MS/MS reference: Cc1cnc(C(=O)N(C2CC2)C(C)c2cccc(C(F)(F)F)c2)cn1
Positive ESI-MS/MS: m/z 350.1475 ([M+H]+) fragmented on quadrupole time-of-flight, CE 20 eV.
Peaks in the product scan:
strong (>30%): 95.061 [C5H7N2+] 228.100 [C12H13F3N+] 350.147 [C18H19F3N3O+]
medium (5-30%): 121.039 [C6H5N2O+] 123.056 [C6H7N2O+] 150.067 [C7H8N3O+] 178.095 280.096
Ion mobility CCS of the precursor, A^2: 253.3
